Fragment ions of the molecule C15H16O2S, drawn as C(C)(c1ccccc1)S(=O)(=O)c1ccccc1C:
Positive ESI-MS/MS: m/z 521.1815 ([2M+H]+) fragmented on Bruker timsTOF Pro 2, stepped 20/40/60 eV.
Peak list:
mz  norm. int.  label
93.071  0.03  C7H9+
105.070  0.09  C8H9+
108.058  0.03
111.027  0.04  C6H7S+
137.003  0.03
139.022  0.14  C7H7OS+
157.031  1.00  C7H9O2S+
CCS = 213.6
